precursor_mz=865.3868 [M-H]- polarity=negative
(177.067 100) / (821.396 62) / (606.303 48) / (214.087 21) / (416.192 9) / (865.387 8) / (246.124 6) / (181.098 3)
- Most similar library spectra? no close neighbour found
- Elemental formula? C45H54N8O10
- Write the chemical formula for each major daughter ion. 821.396 C44H53N8O8-
- Which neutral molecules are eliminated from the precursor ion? CO2 (carbon dioxide) to 821.396
- Total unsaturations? 23
- Compound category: Peptidomimetics / Depsipeptides
- Please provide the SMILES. CCC1NC(=O)C(NC(=O)c2ncccc2O)C(C)OC(=O)C(c2ccccc2)NC(=O)C2CC(=O)CCN2C(=O)C(Cc2ccc(N(C)C)cc2)N(C)C(=O)C2CCCN2C1=O
- Name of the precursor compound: Pristinamycin IA
- Taxa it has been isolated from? Streptomyces pristinaespiralis, Streptomyces virginiae
- MS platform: Orbitrap ID-X
- CE: NCE 20
